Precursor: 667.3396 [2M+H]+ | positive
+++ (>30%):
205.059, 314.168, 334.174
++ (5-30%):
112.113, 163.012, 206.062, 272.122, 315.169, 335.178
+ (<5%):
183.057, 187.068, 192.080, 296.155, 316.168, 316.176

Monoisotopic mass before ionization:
333.1664
Q: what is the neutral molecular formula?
C15H22F3N3O2
Parent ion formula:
C30H45F6N6O4+
Structure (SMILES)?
CC(C)n1ncc(C(=O)N2CCC(C)(CO)CC2)c1C(F)(F)F
Instrument:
Bruker timsTOF Pro 2
CE:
60 eV
CCS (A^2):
254.6
